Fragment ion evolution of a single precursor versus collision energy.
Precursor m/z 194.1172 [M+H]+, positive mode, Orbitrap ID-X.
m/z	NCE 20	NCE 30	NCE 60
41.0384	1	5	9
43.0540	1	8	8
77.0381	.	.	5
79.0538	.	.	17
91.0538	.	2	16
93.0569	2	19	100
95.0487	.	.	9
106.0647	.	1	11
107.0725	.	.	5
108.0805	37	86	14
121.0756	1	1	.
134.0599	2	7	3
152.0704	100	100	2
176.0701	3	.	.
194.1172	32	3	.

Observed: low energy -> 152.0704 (C8H10NO2+) base peak; high energy -> 93.0569 (C6H7N+) base peak.
Question: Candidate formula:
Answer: C11H15NO2
Question: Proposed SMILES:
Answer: Cc1c(NC(C)C)cccc1C(=O)O
